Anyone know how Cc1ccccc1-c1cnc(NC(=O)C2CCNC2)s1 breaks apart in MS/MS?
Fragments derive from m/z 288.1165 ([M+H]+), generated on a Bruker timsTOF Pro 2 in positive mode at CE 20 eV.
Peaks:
# above 30% of base peak
191.0644 [C10H11N2S+],288.1172 [C15H18N3OS+],98.0603 [C5H8NO+],203.0642 [C11H11N2S+]
# 5-30%
193.0620
# below 5%
70.0653 [C4H8N+],271.0902 [C15H15N2OS+]
Ion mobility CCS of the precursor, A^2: 173.0
